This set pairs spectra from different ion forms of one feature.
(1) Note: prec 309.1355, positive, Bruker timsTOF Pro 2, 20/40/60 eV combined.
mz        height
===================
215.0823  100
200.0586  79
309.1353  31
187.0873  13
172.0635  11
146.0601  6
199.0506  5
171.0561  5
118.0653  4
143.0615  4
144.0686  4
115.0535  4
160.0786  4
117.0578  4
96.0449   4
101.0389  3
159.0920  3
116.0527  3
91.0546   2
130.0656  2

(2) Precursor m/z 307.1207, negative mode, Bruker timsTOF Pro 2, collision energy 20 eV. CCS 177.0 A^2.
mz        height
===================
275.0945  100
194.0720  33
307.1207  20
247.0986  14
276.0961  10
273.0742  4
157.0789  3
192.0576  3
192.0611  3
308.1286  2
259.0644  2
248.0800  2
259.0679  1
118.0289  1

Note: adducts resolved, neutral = 308.1282 from 309.1355 as [M+H]+, 308.1280 from 307.1207 as [M-H]-.
Molecular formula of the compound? C17H16N4O2. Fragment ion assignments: from the [M-H]- precursor, 275.0945 C16H11N4O-, 247.0986 C15H11N4-, 157.0789 C10H9N2-. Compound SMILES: COc1ccccc1-c1nn(C)cc1C(=O)Nc1ccncc1.
